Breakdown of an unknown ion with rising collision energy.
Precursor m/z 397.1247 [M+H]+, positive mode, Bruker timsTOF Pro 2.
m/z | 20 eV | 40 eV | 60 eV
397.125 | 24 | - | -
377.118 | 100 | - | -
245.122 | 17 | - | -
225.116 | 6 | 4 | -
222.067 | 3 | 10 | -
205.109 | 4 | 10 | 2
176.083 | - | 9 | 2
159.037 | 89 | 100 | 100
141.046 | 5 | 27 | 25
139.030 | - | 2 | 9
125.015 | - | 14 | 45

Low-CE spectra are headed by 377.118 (C18H19ClFN4O2+); high-CE spectra are headed by 159.037 (C6H5F2N2O+).
Q: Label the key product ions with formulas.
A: 377.118 C18H19ClFN4O2+, 159.037 C6H5F2N2O+, 125.015 C7H6Cl+
Q: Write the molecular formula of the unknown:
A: C18H19ClF2N4O2
Q: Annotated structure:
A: Cn1cc(C(=O)N2CCN(C(=O)Cc3ccc(Cl)cc3)CC2)c(C(F)F)n1
